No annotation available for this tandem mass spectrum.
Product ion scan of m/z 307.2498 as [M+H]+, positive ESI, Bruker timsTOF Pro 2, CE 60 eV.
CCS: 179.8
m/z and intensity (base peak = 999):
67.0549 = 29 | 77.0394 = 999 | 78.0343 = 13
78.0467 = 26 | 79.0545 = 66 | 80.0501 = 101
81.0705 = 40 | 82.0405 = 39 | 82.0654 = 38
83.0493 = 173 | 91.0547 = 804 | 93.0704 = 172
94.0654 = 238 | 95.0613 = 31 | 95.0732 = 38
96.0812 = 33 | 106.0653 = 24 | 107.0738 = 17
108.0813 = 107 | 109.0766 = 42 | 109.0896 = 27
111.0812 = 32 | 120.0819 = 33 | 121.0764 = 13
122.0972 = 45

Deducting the [M+H]+ adduct from the precursor gives 307.2498 - 1.0073 = 306.2425 Da.
Mass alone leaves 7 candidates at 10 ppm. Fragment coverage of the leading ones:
C17H30N4O +1.8 ppm, 100%
C14H31FN4O2 -1.9 ppm, 3%
C15H35N2O2P -3.6 ppm, 3%
C10H27FN10 +6.9 ppm, 14%
Top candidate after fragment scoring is C17H30N4O at +1.8 ppm with RDBE 5.
Here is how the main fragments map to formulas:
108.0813 C7H10N+, loss of C10H21N3O
94.0654 C6H8N+, loss of C11H23N3O
93.0704 C7H9+, loss of C10H22N4O
91.0547 C7H7+, loss of C10H24N4O
83.0493 C5H7O+, loss of C12H24N4
79.0545 C6H7+, loss of C11H24N4O
77.0394 C6H5+, loss of C11H26N4O
Substructures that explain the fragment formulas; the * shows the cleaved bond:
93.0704 *C1CC(*)C12CCC2
91.0547 *C1CC(*)C12CCC2
This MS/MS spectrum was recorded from n1nn(C(C)(C)C)cc1CN(C)C1CC(OCC)C12CCC2, which has the formula C17H30N4O.
